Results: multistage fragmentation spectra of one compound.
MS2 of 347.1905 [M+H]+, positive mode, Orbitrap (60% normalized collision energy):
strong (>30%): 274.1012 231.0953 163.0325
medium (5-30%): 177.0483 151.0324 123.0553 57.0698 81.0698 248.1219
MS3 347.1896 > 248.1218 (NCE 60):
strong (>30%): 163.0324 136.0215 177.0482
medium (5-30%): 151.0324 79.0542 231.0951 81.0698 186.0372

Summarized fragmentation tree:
C18H27N4OS+ -(C5H9NO)-> C13H18N3S+
{"formula": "C18H26N4OS", "smiles": "CC(C)(C)NC(=O)NCC1CCN(c2nc3ccccc3s2)CC1"}
